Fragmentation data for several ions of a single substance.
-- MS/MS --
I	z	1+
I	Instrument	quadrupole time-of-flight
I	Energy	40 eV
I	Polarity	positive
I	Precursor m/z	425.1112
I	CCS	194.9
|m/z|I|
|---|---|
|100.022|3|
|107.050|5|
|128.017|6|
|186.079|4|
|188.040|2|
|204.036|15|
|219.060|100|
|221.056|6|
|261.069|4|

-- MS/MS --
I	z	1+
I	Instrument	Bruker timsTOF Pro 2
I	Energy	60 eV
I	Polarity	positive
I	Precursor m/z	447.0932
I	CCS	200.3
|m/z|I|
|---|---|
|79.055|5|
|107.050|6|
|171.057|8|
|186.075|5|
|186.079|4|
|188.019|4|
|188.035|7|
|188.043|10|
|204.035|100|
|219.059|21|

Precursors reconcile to 424.1039 from 425.1112 as [M+H]+, 424.1040 from 447.0932 as [M+Na]+.
Question: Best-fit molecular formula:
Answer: C21H20N4O2S2
Question: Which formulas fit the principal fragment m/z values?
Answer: from the [M+H]+ precursor, 261.069 C13H13N2O2S+; 219.060 C11H11N2OS+; 204.036 C10H8N2OS+; 107.050 C7H7O+; 100.022 C4H6NS+
Question: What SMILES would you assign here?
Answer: COc1ccccc1N(C(C)=O)c1nc(CSc2nc(C)cc(C)c2C#N)cs1
